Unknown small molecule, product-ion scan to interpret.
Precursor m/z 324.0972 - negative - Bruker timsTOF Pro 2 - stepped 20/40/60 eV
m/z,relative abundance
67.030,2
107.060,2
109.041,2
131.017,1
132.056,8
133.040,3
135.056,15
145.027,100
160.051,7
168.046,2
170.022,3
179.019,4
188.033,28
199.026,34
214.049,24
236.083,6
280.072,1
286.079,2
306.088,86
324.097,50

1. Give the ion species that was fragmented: [M-H]-
2. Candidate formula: C15H14F3N3O2
3. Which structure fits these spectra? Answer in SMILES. O=C(NC1CC(O)C1n1cccn1)c1ccccc1C(F)(F)F
4. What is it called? N-[(1S,2R,3R)-3-hydroxy-2-(1H-pyrazol-1-yl)cyclobutyl]-2-(trifluoromethyl)benzamide
